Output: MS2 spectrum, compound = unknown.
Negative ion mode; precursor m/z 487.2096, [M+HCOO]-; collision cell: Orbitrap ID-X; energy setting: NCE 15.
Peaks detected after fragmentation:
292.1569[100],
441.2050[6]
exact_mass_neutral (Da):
442.2117
Which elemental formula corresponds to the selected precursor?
C26H27N6O4-
Which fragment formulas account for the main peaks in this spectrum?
441.2050 C25H25N6O2-; 292.1569 C17H18N5-
Identify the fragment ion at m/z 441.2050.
C25H25N6O2-
What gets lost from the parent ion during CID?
CH2O2 (formic acid from the adduct) to 441.2050
Chemical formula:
C25H26N6O2
How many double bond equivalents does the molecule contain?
16
Any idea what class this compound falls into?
Benzene and substituted derivatives
Which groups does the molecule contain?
methoxy, urea, benzene ring, pyridine, pyrrolidine
Can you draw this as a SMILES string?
COc1ccc(NC(=O)N2CCC3(C2)Nc2cccnc2N=C3NCc2ccccc2)cc1
